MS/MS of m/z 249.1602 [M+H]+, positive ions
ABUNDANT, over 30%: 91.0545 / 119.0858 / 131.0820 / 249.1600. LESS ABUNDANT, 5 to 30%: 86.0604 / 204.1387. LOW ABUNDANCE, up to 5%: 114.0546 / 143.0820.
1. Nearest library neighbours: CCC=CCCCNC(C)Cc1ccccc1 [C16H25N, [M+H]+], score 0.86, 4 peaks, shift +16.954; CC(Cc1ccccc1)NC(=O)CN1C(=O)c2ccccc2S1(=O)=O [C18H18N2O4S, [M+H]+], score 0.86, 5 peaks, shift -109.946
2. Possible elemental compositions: C14H20N2O2 (+1.8 ppm), C12H25O3P (-4.9 ppm), C13H25ClO2 (-5.6 ppm), C7H17FN8O (+8.0 ppm); 7 CHNOPSFCl formulas within 10 ppm
3. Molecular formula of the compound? C14H20N2O2
4. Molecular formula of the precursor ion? C14H21N2O2+
5. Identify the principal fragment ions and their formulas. 204.1387 C13H18NO+, 131.0820 C5H11N2O2+, 119.0858 C9H11+, 91.0545 C7H7+, 86.0604 C4H8NO+
6. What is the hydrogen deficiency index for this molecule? 6
7. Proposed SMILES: CC(CN1CCOC(C(N)=O)C1)c1ccccc1
8. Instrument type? Bruker timsTOF Pro 2
9. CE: 20 eV
10. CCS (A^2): 155.5
